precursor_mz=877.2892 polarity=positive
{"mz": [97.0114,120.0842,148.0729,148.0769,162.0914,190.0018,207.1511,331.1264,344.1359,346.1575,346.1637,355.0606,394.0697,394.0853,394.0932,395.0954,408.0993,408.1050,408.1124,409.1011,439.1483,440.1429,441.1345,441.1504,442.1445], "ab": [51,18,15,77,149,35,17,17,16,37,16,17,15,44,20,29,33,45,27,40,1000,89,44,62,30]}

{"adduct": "[2M+H]+", "formula": "C19H26N4O4S2", "precursor_ion": "C38H53N8O8S4+", "fragments": "162.0914 C10H12NO+, 148.0769 C9H10NO+, 97.0114 C5H5S+", "groups": "amide; sulfonamide; urea; benzene ring; thiophene", "smiles": "CCN(Cc1ccc(C(=O)N(C)C)cc1)C(=O)NCc1ccc(S(=O)(=O)NC)s1", "instrument": "Bruker timsTOF Pro 2", "collision_energy": "stepped 20/40/60 eV", "ccs": "271.1"}
